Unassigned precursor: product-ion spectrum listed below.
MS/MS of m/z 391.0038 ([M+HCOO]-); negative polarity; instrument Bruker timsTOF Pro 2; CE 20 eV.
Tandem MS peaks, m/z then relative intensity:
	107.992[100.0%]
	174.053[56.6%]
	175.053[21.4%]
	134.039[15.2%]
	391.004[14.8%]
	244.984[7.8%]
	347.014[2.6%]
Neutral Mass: 346.0058
Precursor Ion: C14H10F3N2O4S2-
Fragments: 174.053 C8H7F3N-; 107.992 C5H2NS-
Formula: C13H9F3N2O2S2
Rdbe: 9
Groups: aniline nitrogen, nitrile, sulfonamide, benzene ring, thiophene, aryl fluoride
Smiles: N#Cc1ccc(S(=O)(=O)N(CC(F)F)c2ccc(F)cc2)s1
